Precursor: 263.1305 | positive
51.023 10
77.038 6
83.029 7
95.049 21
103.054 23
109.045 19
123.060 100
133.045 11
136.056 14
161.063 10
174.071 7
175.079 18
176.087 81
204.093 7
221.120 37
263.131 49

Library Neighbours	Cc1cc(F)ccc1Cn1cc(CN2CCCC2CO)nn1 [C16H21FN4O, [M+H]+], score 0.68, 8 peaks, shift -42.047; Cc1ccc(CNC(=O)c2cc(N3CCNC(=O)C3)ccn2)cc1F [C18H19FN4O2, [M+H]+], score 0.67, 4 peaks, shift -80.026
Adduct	[M+H]+
Formula	C13H15FN4O
Precursor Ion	C13H16FN4O+
Fragments	221.120 C11H14FN4+, 123.060 C8H8F+, 103.054 C8H7+
Groups	amide; benzene ring; aryl fluoride
Smiles	CC(=O)NCc1cn(Cc2cc(C)ccc2F)nn1
Name	N-({1-[(2-fluoro-5-methylphenyl)methyl]-1H-1,2,3-triazol-4-yl}methyl)acetamide
Instrument	Orbitrap ID-X, MSn scans merged into one pseudo-MS2
Collision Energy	merged NCE 15/20/40/60
